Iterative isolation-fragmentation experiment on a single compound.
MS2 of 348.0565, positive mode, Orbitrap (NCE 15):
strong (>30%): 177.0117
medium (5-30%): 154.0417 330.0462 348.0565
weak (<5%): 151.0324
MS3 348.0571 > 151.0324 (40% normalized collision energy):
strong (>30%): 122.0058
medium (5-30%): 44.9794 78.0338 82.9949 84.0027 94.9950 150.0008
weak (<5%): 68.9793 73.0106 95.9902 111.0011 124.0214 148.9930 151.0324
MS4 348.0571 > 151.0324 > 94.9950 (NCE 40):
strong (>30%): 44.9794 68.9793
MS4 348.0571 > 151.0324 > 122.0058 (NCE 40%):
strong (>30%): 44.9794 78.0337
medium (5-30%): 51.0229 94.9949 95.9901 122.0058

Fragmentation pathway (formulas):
C16H15ClN3O2S+ -(C9H8ClNO2)-> C7H7N2S+ -(C2H4N2)-> C5H3S+
C16H15ClN3O2S+ -(C9H8ClNO2)-> C7H7N2S+ -(CH3N)-> C6H4NS+
{"adduct": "[M+H]+", "formula": "C16H14ClN3O2S", "smiles": "O=C(NCC(O)c1cccc(Cl)c1)c1cn[nH]c1-c1ccsc1"}
